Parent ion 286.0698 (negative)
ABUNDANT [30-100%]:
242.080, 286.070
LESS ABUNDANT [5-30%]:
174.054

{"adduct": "[M-H]-", "formula": "C13H12F3NO3", "precursor_ion": "C13H11F3NO3-", "fragments": "242.080 C12H11F3NO-; 174.054 C8H7F3N-", "rdbe": "7", "groups": "carboxylic acid, amide, benzene ring, trifluoromethyl", "name": "2-{[4-methyl-3-(trifluoromethyl)phenyl]carbamoyl}cyclopropane-1-carboxylic acid", "smiles": "Cc1ccc(NC(=O)C2CC2C(=O)O)cc1C(F)(F)F", "instrument": "Bruker timsTOF Pro 2", "collision_energy": "20 eV", "ccs": "168.9"}
